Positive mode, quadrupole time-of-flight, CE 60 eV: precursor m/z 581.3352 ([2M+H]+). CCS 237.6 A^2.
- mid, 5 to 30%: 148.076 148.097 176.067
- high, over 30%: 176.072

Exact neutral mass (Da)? 290.1630
Based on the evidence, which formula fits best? C16H22N2O3
Peak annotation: 176.072 C10H10NO2+, 148.076 C9H10NO+
Assigned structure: CC(=O)Nc1cc(C(=O)N2CC(C)OC(C)C2)ccc1C
